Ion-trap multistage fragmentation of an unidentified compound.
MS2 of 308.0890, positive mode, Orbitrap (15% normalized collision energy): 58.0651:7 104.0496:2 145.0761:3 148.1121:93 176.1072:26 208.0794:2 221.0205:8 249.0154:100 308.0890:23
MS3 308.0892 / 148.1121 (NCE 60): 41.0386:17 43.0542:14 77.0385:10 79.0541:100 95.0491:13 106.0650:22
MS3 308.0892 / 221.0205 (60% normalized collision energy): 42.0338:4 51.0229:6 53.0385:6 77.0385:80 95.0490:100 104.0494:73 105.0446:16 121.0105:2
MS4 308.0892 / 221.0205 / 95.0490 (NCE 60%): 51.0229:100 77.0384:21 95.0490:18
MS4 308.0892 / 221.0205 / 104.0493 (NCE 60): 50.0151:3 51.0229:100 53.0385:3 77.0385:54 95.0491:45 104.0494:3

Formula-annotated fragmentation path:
C14H18N3OS2+, minus C4H4N2OS2 gives C10H14N+
C14H18N3OS2+, minus C4H9NO gives C10H9N2S2+, minus C3H3NS2 gives C7H6N+
Question: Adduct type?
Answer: [M+H]+
Question: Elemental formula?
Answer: C14H17N3OS2
Question: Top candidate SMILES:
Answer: Cc1nnc(SC(C(=O)NC(C)C)c2ccccc2)s1
